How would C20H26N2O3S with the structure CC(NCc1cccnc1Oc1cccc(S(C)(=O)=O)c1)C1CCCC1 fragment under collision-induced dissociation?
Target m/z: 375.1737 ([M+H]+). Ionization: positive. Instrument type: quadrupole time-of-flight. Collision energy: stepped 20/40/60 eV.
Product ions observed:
strong (>30%): 182.0614 183.0683 375.1750
medium (5-30%): 184.0759 262.0544 279.0809
weak (<5%): 97.1018
CCS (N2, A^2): 187.3
